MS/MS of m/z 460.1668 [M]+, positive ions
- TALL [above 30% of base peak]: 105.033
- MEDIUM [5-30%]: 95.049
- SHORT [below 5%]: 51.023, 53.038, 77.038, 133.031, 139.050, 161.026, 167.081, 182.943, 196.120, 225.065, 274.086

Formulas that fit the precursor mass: C14H28ClF2N8O3P (-1.1 ppm), C23H28N2O6S (+1.2 ppm), C14H29ClN6O9 (-2.4 ppm), C19H27F2N4O5P (-3.0 ppm); 137 CHNOPSFCl formulas within 5 ppm. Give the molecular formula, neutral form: C23H28N2O6S. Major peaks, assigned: 133.031 C5H9O2S+, 105.033 C7H5O+, 95.049 C6H7O+. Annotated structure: CCOc1cc(NC(=O)c2ccccc2)c(OCC)cc1NC(=O)CC1CCS(=O)(=O)C1. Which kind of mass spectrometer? Orbitrap ID-X. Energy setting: NCE 60%.
